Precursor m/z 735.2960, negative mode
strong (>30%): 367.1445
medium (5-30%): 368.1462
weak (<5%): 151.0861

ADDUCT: [2M-H]-
FORMULA: C16H24N4O4S
FRAGMENTS: 367.1445 C16H23N4O4S-
SMILES: O=C1CCC(NS(=O)(=O)c2cnn(C3CCOCC3)c2)C2(CCC2)N1
INSTRUMENT: Bruker timsTOF Pro 2
COLLISION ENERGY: 20/40/60 eV combined
CCS: 267.0
